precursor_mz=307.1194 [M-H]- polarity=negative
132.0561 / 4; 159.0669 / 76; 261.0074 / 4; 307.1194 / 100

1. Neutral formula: C17H16N4O2
2. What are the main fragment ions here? 159.0669 C8H7N4-, 132.0561 C7H6N3-
3. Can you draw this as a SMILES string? n1cnc2ncccc2c1NCC(O)c1ccc2c(c1)CCO2
4. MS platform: Orbitrap ID-X
5. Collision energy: 20% (normalized)
